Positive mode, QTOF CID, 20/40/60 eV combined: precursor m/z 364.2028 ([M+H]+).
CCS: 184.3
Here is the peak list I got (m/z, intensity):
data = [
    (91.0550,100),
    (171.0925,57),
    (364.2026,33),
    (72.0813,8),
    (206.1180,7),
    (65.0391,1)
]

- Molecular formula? C22H25N3O2
- What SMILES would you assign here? CCN(Cc1nccn1Cc1ccccc1)CC1COc2ccccc2O1
